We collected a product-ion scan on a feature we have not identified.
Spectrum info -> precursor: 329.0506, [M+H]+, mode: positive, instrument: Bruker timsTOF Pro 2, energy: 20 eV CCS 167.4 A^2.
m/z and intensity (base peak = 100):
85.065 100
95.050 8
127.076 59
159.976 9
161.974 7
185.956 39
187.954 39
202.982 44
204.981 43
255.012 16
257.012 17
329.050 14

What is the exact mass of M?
328.0423
What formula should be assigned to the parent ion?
C13H18BrN2O3+
Peak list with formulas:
255.012 C10H12BrN2O+; 202.982 C6H8BrN2O+; 185.956 C6H5BrNO+; 127.076 C7H11O2+; 85.065 C5H9O+
What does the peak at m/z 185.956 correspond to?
C6H5BrNO+
Which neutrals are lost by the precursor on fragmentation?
C3H6O2 (C3H6O2 (methyl acetate or propionic acid)) to 255.012
Empirical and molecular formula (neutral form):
C13H17BrN2O3
In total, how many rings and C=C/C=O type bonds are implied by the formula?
6
Predicted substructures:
ester; amide; methoxy; aryl bromide
Which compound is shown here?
methyl 3-[(4-bromo-1-methyl-1H-pyrrol-2-yl)formamido]-3-cyclopropylpropanoate
Structure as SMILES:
COC(=O)CC(NC(=O)c1cc(Br)cn1C)C1CC1
